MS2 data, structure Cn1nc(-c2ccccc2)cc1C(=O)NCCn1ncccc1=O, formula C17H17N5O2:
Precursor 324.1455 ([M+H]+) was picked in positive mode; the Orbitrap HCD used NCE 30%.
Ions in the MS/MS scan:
122.071 2 C6H8N3+
123.055 37 C6H7N2O+
159.092 16 C10H11N2+
166.061 6 C7H8N3O2+
171.055 3 C10H7N2O+
185.071 92 C11H9N2O+
228.113 100 C13H14N3O+
324.146 17 C17H18N5O2+
